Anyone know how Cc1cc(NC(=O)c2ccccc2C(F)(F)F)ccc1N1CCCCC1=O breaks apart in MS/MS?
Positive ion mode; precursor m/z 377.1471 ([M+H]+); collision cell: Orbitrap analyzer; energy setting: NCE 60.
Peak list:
Product m/z | 173.021 | 337.134 | 188.107 | 147.080 | 187.099 | 319.124 | 146.060 | 130.029 | 145.026 | 238.066 | 121.065 | 119.085 | 82.065 | 55.054 | 91.054 | 256.077 | 132.081 | 258.074 | 118.065 | 92.049
RA | 100 | 82 | 71 | 43 | 32 | 30 | 30 | 21 | 21 | 19 | 17 | 15 | 13 | 12 | 12 | 10 | 10 | 9 | 9 | 9
